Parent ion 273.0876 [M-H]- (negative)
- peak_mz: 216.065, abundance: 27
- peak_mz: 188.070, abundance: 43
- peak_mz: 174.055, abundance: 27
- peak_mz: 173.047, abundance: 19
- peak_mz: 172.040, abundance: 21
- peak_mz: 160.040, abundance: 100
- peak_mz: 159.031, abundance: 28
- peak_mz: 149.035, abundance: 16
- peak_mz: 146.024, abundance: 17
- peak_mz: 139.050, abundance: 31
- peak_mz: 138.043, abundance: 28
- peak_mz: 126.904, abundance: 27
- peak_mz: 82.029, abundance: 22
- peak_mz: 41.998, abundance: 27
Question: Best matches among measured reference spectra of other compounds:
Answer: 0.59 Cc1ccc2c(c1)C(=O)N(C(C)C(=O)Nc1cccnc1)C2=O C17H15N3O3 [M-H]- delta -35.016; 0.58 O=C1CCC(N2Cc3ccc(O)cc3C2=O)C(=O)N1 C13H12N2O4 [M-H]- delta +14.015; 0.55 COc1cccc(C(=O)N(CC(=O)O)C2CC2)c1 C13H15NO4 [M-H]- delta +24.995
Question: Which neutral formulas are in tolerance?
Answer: C10H18F3O3P (+1.1 ppm), C9H15ClN6O2 (+1.4 ppm), C14H14N2O4 (-1.8 ppm), C7H20ClN4O3P (-4.7 ppm); 12 CHNOPSFCl formulas within 5 ppm
Question: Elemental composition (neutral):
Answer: C14H14N2O4
Question: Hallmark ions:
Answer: 41.998 = cyanate
Question: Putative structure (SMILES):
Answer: N1(C)C(=O)CCC(N2Cc3ccc(O)cc3C2=O)C1=O
Question: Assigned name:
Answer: 3-(6-Hydroxy-1-oxoisoindolin-2-yl)-1-methylpiperidine-2,6-dione
Question: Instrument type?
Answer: Orbitrap ID-X
Question: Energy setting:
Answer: NCE 60
